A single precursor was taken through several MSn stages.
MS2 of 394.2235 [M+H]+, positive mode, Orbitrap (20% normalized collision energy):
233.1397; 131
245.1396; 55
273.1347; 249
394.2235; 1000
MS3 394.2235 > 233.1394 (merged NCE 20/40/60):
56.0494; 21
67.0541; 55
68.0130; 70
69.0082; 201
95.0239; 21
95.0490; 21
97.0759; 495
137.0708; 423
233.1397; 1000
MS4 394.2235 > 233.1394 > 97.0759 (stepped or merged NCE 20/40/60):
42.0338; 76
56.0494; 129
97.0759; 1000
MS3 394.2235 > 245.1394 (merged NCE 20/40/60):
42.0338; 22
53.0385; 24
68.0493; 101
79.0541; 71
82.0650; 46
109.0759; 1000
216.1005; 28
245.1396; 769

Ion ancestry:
C22H28N5O2+ -(C10H11NO)-> C12H17N4O+ -(C7H8N2O)-> C5H9N2+
C22H28N5O2+ -(C9H11NO)-> C13H17N4O+
Question: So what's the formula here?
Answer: C22H27N5O2
Question: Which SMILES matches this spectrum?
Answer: CCCc1cc(=O)n(CC(=O)NCCc2ccccc2)c(-n2nc(C)cc2C)n1
